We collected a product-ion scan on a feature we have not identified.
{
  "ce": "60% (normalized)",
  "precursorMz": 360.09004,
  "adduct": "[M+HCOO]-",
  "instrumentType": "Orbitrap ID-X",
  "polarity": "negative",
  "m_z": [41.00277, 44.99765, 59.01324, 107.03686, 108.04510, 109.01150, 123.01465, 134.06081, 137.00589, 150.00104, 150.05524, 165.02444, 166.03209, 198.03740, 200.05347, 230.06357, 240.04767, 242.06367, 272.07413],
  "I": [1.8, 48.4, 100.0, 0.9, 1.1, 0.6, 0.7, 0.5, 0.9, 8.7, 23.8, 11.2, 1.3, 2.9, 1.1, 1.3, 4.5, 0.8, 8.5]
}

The [M+HCOO]- assignment implies a neutral mass of 360.09004 - 44.9982 = 315.0918 Da.
Filtering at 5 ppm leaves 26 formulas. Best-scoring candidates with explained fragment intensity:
C11H18N5O2PS -0.1 ppm, 100%
C12H18ClN5OS -0.7 ppm, 99%
C10H14FN7O2S +1.5 ppm, 100%
C17H17NO3S -3.4 ppm, 100%
C15H16F3NOS +4.3 ppm, 98%
Coverage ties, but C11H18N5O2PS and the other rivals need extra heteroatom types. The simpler C17H17NO3S is right (-3.4 ppm; RDBE 10).
Annotated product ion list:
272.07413 C15H14NO2S-, loss of C3H4O3
240.04767 C14H10NOS-, loss of C4H8O4
165.02444 C8H7NOS-, loss of C10H11O4
150.00104 C7H4NOS-, loss of C11H14O4
59.01324 C2H3O2-, loss of C16H15NO3S; acetate or sugar cross-ring ion
44.99765 CHO2-, loss of C17H17NO3S
For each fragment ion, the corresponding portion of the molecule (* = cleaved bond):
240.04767 *c1ccccc1Sc1ccc(NC(C)=O)cc1
165.02444 *Sc1ccc(NC(C)=O)cc1
150.00104 *Sc1ccc(NC(*)=O)cc1
59.01324 *OC(C)=O
Hence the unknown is CC(=O)Nc1ccc(Sc2ccccc2COC(C)=O)cc1, corresponding to C17H17NO3S.
